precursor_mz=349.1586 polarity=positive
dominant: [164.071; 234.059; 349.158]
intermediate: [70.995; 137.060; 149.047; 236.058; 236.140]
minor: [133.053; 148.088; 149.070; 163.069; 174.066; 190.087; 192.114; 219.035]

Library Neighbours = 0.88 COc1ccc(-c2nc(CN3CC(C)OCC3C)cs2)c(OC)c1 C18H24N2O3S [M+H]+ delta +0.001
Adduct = [M+H]+
Formula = C18H24N2O3S
Precursor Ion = C18H25N2O3S+
Fragments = 234.059 C12H12NO2S+; 219.035 C11H9NO2S+; 137.060 C8H9O2+
Smiles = COc1ccc(-c2nc(CN3CC(C)OC(C)C3)cs2)c(OC)c1
Instrument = Bruker timsTOF Pro 2
Collision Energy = 20/40/60 eV combined
Ccs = 185.8
